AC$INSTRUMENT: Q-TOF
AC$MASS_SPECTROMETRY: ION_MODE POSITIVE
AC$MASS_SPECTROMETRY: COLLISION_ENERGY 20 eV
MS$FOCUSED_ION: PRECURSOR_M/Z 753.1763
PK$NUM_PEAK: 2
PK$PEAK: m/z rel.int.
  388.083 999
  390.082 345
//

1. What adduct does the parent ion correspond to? [2M+Na]+
2. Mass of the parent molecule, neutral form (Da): 365.0931
3. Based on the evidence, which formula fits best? C20H16ClN3O2
